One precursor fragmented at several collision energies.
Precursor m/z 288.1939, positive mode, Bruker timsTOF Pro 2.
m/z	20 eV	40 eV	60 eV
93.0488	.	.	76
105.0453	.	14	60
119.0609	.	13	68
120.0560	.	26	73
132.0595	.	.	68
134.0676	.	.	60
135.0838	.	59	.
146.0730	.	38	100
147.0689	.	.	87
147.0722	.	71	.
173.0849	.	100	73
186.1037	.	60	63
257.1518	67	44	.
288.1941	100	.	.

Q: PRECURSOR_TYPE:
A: [M+H]+
Q: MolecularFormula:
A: C14H21N7
Q: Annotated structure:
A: n1cnc2c(nnn2C2CC2)c1N1CCN(C)C(C)(C)C1
